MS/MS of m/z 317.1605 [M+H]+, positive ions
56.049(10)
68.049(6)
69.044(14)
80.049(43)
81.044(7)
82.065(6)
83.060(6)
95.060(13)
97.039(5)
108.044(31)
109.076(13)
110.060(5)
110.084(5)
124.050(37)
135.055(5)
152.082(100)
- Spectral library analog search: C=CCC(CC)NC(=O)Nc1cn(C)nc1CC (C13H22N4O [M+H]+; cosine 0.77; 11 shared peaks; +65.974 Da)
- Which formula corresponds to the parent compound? C16H20N4O3
- Suggested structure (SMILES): CCc1nn(C)cc1NC(=O)Nc1ccc2c(c1)OC(C)(C)O2
- MS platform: Orbitrap ID-X
- CE: NCE 60%
